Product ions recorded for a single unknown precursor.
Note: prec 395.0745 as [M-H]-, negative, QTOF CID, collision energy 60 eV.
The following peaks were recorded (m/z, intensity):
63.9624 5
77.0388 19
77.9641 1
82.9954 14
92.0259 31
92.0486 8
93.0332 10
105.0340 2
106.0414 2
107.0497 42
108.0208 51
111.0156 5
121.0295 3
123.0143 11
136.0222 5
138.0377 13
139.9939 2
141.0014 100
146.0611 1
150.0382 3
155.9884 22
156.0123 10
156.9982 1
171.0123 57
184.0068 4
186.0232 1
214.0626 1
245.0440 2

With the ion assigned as [M-H]-, the free molecule has mass 395.0745 + 1.0073 = 396.0818.
The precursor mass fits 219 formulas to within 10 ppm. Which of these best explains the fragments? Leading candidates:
C15H14F2N6O3S +0.4 ppm, 100%
C16H18FN4O3PS -0.9 ppm, 100%
C17H20N2O5S2 +1.0 ppm, 100%
Parsimony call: C17H20N2O5S2 (+1.0 ppm, RDBE 9) beats C15H14F2N6O3S, which covers the fragments equally but needs more heteroatom kinds.
Subformula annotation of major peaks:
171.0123 C7H7O3S-, loss of C10H12N2O2S
155.9884 C6H4O3S-, loss of C11H15N2O2S
141.0014 C6H5O2S-, loss of C11H14N2O3S
107.0497 C7H7O-, loss of C10H12N2O4S2
92.0259 C6H4O-, loss of C11H15N2O4S2
82.9954 C4H3S-, loss of C13H16N2O5S
77.0388 C6H5-, loss of C11H14N2O5S2
Fragment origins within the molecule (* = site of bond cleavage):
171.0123 *S(=O)(=O)c1ccc(OC)cc1
155.9884 *Oc1ccc(S(*)(=O)=O)cc1
141.0014 *Cc1csc(C(=O)O)c1
107.0497 *c1ccc(OC)cc1
Confirmed: COc1ccc(S(=O)(=O)N2CCN(Cc3csc(C(=O)O)c3)CC2)cc1 (C17H20N2O5S2).
